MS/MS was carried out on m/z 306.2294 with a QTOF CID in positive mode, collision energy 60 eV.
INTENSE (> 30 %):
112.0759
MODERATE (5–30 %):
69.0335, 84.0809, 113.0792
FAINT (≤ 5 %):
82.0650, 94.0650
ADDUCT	[M+H]+
FORMULA	C16H27N5O
SMILES	Cc1nc(C)n(CC2CCCN(CCN3CCCC3=O)C2)n1
